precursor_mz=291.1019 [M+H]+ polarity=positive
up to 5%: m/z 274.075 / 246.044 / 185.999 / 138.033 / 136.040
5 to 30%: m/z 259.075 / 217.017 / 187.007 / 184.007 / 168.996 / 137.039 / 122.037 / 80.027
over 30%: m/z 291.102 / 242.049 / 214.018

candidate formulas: C16H15FO4 (-2.8 ppm), C11H18N2O5S (+3.4 ppm), C8H16F2N2O7 (+7.1 ppm), C11H19ClN4OS (-7.5 ppm); 44 CHNOPSFCl formulas within 10 ppm
formula: C11H18N2O5S
fragments: 259.075 C10H15N2O4S+; 242.049 C10H12NO4S+; 217.017 C8H9O5S+; 214.018 C8H8NO4S+; 122.037 C7H6O2+
smiles: COC(=O)c1c(C)oc(C)c1S(=O)(=O)NCCCN
instrument: Bruker timsTOF Pro 2
collision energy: stepped 20/40/60 eV
ccs: 163.9
